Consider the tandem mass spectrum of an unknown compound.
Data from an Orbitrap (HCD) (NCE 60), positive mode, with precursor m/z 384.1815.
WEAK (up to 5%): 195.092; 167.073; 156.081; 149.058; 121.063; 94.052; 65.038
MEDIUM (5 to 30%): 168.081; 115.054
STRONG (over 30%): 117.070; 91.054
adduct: [M+H]+
formula: C23H21N5O
smiles: O=C(NC1CCc2ccccc21)c1nnn(Cc2ccccc2)c1-n1cccc1
